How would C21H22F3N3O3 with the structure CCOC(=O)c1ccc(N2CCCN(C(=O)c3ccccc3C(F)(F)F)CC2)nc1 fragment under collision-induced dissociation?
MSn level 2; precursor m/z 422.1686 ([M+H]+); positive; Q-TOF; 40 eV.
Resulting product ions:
+++, > 30 % | 173.0216 [C8H4F3O+]
++, 5–30 % | 145.0266 [C7H4F3+]	205.0978	230.0798 [C11H11F3NO+]	376.1277 [C19H17F3N3O2+]	422.1694 [C21H23F3N3O3+]
+, ≤ 5 % | 177.0663 [C9H9N2O2+]	179.0822	182.0422	204.1137 [C11H14N3O+]	207.1132 [C11H15N2O2+]	233.1290 [C13H17N2O2+]	256.0958	394.1382 [C19H19F3N3O3+]
Collision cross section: 188.9
